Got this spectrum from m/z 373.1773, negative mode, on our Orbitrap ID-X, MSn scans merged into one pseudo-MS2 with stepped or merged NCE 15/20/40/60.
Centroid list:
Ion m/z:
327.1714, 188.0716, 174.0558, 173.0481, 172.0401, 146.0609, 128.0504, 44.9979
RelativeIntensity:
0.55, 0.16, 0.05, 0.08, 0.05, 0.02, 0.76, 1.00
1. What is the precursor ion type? [M+HCOO]-
2. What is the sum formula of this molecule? C19H24N2O3
3. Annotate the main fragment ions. 327.1714 C19H23N2O3-; 188.0716 C11H10NO2-; 174.0558 C10H8NO2-; 173.0481 C10H7NO2-; 172.0401 C10H6NO2-; 128.0504 C9H6N-; 44.9979 CHO2-
4. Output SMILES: COC(=O)c1cn(CC(=O)NC2CCCCCC2)c2ccccc12
